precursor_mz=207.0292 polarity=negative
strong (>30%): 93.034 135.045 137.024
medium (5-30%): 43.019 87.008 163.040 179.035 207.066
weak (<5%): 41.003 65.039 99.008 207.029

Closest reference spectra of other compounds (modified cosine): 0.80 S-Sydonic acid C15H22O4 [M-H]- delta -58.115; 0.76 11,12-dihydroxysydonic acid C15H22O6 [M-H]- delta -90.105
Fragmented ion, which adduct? [M-H]-
Anyone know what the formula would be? C10H8O5
Compound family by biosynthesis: Shikimates and Phenylpropanoids / Phenolic acids (C6-C1)
Please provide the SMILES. O=C(O)c1cccc(OC(=C)C(=O)O)c1
Record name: 3-[(1-Carboxyvinyl)oxy]benzoic acid
Where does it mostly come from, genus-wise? Streptomyces
Which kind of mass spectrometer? Orbitrap ID-X
Collision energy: stepped or merged NCE 15/20/60
